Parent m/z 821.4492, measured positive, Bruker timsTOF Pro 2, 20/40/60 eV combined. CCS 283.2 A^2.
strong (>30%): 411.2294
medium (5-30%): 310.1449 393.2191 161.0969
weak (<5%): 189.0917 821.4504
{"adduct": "[2M+H]+", "neutral_mass": "410.2206", "formula": "C24H30N2O4", "groups": "amide; alcohol; benzene ring; piperidine", "smiles": "Cc1ccc(C(C)C)c(OCC(=O)Nc2cccc(C(=O)N3CCCC(O)C3)c2)c1"}
